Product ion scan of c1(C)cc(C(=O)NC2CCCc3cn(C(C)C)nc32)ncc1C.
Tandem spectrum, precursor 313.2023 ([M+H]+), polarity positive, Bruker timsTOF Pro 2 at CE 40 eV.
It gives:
big peaks [> 30 %] at m/z 121.0766, 163.1237.
mid-size peaks [5–30 %] at m/z 94.0656.
CCS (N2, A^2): 180.7
